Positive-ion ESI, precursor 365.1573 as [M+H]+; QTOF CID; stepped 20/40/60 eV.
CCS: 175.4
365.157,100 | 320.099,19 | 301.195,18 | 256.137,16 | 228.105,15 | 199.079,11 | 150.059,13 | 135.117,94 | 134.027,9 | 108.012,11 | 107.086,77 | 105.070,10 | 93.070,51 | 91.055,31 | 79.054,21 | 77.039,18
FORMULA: C15H28N2O4S2
SMILES: CN(C)S(=O)(=O)CCCN1C2CC3CCC2(CS1(=O)=O)C3(C)C
